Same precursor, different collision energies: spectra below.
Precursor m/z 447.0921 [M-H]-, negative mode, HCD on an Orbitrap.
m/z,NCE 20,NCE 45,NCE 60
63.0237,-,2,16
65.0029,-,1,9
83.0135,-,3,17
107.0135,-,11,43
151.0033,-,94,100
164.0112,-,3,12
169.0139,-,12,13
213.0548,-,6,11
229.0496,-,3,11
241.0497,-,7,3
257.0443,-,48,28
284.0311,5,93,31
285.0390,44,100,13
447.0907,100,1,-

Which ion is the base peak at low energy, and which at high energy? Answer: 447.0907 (C21H19O11-) and 151.0033 (C7H3O4-), respectively.
- Identify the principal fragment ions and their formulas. 285.0390 C15H9O6-; 284.0311 C15H8O6-; 257.0443 C14H9O5-; 164.0112 C8H4O4-; 151.0033 C7H3O4-; 107.0135 C6H3O2-; 83.0135 C4H3O2-; 63.0237 C5H3-
- What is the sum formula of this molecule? C21H20O11
- Annotated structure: O=c1c(O)c(-c2ccc(O)cc2)oc2cc(OC3OC(CO)C(O)C(O)C3O)cc(O)c12
